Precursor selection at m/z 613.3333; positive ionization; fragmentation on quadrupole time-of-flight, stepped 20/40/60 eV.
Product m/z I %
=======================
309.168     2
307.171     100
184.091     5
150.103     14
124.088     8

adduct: [2M+H]+
neutral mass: 306.1627
formula: C14H22N6S
fragments: 307.171 C14H23N6S+, 184.091 C8H14N3S+, 150.103 C8H12N3+, 124.088 C6H10N3+
rdbe: 7
name: 3-tert-butyl-N-(1-{5H,6H,7H,8H-[1,2,4]triazolo[4,3-a]pyridin-3-yl}ethyl)-1,2,4-thiadiazol-5-amine
smiles: CC(Nc1nc(C(C)(C)C)ns1)c1nnc2n1CCCC2
